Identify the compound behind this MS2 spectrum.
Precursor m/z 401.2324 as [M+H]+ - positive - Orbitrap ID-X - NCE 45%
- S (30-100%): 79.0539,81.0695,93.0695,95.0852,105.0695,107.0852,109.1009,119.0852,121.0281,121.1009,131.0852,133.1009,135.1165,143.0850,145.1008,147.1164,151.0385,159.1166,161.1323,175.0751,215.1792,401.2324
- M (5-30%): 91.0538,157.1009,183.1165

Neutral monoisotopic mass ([M+H]+): 401.2324 - 1.0073 = 400.2251 Da
Candidates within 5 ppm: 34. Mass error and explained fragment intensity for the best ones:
C24H32O5 +0.4 ppm, 100%
C22H34F2O2S +0.9 ppm, 98%
C17H32N6O3S -1.3 ppm, 98%
C18H33N4O4P +3.0 ppm, 98%
Tied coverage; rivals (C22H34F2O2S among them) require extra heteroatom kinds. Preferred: C24H32O5, +0.4 ppm, RDBE 9.
Explained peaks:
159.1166 C12H15+, loss of C12H18O5
107.0852 C8H11+, loss of C16H22O5
105.0695 C8H9+, loss of C16H24O5
93.0695 C7H9+, loss of C17H24O5
81.0695 C6H9+, loss of C18H24O5
The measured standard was Desacetylcinobufagin (C24H32O5), SMILES CC12CCC(O)CC1CCC1C2CCC2(C)C(c3ccc(=O)oc3)C(O)C3OC132.
Biosynthetic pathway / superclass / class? Terpenoids / Steroids / Bufadienolides
